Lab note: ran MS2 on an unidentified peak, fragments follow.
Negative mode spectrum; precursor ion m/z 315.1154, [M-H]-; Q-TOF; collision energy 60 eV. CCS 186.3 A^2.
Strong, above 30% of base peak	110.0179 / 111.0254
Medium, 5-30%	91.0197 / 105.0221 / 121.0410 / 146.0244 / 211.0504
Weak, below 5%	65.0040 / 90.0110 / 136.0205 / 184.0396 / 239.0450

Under [M-H]-, neutral M equals 315.1154 + 1.0073 = 316.1227 Da.
With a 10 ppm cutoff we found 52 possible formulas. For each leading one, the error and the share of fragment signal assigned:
C17H17FN2O3 +1.1 ppm, 100%
C12H18ClFN6O +3.8 ppm, 100%
C10H14F2N8O2 +6.0 ppm, 100%
The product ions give C17H17FN2O3 and C10H14F2N8O2 the same support; formula: C17H17FN2O3 (+1.1 ppm, RDBE 10).
Key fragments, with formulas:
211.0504 C12H7N2O2-, loss of C5H9FO
146.0244 C8H4NO2-, loss of C9H12FNO
111.0254 C6H4FO-, loss of C11H12N2O2
110.0179 C6H3FO-, loss of C11H13N2O2
105.0221 C6H3NO-, loss of C11H13FNO2
The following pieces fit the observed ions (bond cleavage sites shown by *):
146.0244 *CNC(=O)c1ccc(O)cc1*
111.0254 *c1ccc(O)cc1F
110.0179 *c1ccc(O)cc1F
ID: O=C(NCc1ccnc(OCC2CC2)c1)c1ccc(O)cc1F  FORMULA: C17H17FN2O3
